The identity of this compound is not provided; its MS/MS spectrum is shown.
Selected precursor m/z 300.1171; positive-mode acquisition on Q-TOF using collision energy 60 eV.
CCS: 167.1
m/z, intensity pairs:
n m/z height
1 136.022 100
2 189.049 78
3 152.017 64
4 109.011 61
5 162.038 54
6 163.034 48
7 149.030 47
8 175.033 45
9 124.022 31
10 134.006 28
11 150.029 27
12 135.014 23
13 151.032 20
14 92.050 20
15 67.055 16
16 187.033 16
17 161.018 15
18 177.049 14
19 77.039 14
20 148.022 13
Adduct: [M+H]+
Formula: C16H17N3OS
Smiles: C#CCNC(=O)C1CCCN(c2nc3ccccc3s2)C1
